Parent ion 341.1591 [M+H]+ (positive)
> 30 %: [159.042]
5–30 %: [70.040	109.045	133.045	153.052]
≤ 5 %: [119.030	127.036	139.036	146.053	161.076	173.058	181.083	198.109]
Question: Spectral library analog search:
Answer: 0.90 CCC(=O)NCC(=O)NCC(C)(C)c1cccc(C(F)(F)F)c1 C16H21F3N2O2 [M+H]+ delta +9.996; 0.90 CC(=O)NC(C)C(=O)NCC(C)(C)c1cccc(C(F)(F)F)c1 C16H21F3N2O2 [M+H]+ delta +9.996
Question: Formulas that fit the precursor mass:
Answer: C12H25ClN4O5 (+1.4 ppm), C16H19F3N4O (+2.1 ppm), C15H24ClF3N2O (-3.2 ppm), C11H26ClN6O2P (-7.4 ppm); 50 CHNOPSFCl formulas within 10 ppm
Question: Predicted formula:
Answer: C16H19F3N4O
Question: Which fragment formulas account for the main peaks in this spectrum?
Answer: 173.058 C9H8F3+; 109.045 C7H6F+; 70.040 C2H4N3+
Question: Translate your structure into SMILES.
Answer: CC(C(=O)NCC(C)(C)c1cccc(C(F)(F)F)c1)n1cncn1
Question: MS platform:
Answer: Bruker timsTOF Pro 2
Question: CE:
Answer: 60 eV
Question: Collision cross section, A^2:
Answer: 173.0
